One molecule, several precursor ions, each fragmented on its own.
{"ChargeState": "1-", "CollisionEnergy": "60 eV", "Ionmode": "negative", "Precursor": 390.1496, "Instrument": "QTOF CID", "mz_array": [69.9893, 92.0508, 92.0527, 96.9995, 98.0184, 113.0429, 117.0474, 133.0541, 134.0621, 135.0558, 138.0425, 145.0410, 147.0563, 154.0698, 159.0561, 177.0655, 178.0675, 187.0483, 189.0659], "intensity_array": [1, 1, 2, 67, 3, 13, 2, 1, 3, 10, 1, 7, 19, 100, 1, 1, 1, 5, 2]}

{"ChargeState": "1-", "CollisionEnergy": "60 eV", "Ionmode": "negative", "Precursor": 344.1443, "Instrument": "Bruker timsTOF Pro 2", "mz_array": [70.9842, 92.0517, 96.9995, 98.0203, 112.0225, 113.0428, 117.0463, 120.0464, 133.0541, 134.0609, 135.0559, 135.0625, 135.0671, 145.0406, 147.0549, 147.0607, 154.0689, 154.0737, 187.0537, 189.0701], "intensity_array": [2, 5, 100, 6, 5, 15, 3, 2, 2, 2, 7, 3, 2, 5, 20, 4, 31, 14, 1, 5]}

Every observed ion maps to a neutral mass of 345.1514 from 390.1496 as [M+HCOO]-, 345.1516 from 344.1443 as [M-H]-.
1. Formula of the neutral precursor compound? C18H23N3O2S
2. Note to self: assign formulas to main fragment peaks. from the [M+HCOO]- precursor, 154.0698 C8H12NS-, 147.0563 C8H7N2O-, 145.0410 C8H5N2O-, 135.0558 C7H7N2O-, 96.9995 C4H3NS-
3. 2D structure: CC(=O)Nc1cccc(C(=O)NCCc2nc(C(C)(C)C)cs2)c1
4. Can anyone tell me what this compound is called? N-[2-(4-tert-butyl-1,3-thiazol-2-yl)ethyl]-3-acetamidobenzamide
